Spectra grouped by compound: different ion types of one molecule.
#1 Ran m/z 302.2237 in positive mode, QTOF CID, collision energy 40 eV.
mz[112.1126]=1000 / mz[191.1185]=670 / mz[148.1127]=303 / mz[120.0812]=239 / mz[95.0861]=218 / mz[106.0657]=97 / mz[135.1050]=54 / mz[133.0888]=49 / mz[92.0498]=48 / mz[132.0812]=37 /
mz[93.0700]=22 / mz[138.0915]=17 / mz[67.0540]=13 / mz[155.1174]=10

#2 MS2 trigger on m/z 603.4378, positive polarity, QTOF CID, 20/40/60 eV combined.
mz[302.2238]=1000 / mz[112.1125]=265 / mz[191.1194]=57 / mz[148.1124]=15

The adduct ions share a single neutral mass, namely 301.2164 from 302.2237 as [M+H]+; 301.2153 from 603.4378 as [2M+H]+.
Formula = C18H27N3O
Fragments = from the [M+H]+ precursor, 191.1185 C11H15N2O+; 148.1127 C10H14N+; 120.0812 C8H10N+; 112.1126 C7H14N+; 95.0861 C7H11+
Smiles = c1ccc(C(CNC(=O)N2CC3CCCC3C2)C(C)C)cn1
